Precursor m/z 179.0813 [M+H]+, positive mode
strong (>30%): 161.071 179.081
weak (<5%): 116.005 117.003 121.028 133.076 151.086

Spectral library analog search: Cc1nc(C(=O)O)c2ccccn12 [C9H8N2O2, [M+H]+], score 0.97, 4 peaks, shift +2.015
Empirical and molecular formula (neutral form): C9H10N2O2
Determine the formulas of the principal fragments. 161.071 C9H9N2O+
Which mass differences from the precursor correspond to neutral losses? H2O (water) to 161.071
What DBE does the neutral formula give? 6
Canonical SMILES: Nc1ncc2c(c1C(=O)O)CCC2
Which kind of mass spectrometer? Orbitrap ID-X
CE: NCE 20%
